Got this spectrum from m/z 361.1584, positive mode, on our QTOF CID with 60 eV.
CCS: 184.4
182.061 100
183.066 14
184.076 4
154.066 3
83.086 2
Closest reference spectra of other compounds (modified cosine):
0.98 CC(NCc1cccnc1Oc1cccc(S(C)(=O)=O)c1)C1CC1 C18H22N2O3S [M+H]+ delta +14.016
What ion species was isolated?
[M+H]+
Q: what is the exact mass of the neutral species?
360.1508
Determine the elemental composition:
C19H24N2O3S
Formula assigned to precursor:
C19H25N2O3S+
Structural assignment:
CC(NCc1cccnc1Oc1cccc(S(C)(=O)=O)c1)C1(C)CC1
Give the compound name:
{[2-(3-methanesulfonylphenoxy)pyridin-3-yl]methyl}[1-(1-methylcyclopropyl)ethyl]amine
